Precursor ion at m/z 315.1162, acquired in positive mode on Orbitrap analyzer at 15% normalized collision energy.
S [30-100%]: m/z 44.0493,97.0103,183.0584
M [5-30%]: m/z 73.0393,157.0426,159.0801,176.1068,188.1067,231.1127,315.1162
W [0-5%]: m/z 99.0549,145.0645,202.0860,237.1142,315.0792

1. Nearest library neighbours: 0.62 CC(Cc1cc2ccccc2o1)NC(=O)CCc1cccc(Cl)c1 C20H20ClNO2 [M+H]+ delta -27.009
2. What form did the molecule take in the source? [M+H]+
3. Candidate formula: C17H18N2O2S
4. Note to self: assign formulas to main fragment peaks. 183.0584 C8H11N2OS+; 97.0103 C5H5S+; 44.0493 C2H6N+
5. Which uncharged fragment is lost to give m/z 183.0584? C9H8O
6. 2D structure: c1(CC(C)NC(=O)NCc2cccs2)cc2ccccc2o1
